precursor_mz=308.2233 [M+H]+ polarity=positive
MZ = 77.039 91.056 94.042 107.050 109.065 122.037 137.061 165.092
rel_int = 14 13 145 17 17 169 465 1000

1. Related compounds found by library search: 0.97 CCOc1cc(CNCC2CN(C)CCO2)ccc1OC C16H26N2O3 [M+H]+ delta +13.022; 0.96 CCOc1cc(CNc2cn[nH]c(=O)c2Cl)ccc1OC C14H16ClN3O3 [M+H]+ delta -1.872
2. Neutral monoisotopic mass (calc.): 307.2147
3. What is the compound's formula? C18H29NO3
4. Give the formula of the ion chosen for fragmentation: C18H30NO3+
5. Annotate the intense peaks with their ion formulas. 165.092 C10H13O2+; 137.061 C8H9O2+; 122.037 C7H6O2+; 94.042 C6H6O+
6. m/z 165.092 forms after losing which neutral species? C8H17NO
7. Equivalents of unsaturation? 5
8. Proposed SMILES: CCOc1cc(CNCC2CCOC2C(C)C)ccc1OC
9. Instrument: Bruker timsTOF Pro 2
10. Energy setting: 20/40/60 eV combined
11. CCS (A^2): 179.7
